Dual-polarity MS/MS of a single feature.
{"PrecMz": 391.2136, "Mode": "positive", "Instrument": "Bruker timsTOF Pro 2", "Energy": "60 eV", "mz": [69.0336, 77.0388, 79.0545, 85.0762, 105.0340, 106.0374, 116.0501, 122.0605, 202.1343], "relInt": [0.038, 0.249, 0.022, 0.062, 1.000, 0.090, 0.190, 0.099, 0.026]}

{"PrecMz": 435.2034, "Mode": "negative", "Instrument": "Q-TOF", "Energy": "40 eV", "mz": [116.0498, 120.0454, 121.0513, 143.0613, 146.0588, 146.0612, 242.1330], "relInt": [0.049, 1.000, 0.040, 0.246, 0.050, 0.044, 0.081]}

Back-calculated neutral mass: 390.2063 from 391.2136 as [M+H]+, 390.2052 from 435.2034 as [M+HCOO]-.
1. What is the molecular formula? C23H26N4O2
2. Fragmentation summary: from the [M+HCOO]- precursor, 146.0612 C9H8NO-, 143.0613 C9H7N2-, 120.0454 C7H6NO-, 116.0498 C8H6N-
3. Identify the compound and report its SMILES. O=C(NC(C)CC(=O)N1CCN(Cc2ccc(C#N)cc2)CC1)c1ccccc1
